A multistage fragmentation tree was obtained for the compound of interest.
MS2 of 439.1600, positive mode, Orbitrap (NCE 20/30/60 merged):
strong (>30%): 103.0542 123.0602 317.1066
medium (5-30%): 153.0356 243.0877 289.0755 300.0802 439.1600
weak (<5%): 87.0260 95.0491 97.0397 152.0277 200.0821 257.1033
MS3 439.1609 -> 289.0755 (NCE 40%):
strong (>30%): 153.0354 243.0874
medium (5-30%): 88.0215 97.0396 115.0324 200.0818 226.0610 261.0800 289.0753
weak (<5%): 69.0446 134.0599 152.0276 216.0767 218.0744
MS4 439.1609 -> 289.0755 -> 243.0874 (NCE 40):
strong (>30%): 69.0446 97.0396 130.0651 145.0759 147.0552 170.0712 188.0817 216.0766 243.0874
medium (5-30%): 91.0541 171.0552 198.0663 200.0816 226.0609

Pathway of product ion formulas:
C23H24FN4O2S+ -(C10H11F)-> C13H13N4O2S+ -(CH2S)-> C12H11N4O2+
Which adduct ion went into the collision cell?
[M+H]+
Neutral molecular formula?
C23H23FN4O2S
Structure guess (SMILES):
CC(NC(=O)c1ccc(Oc2nccnc2N2CCSCC2)cc1)c1ccc(F)cc1
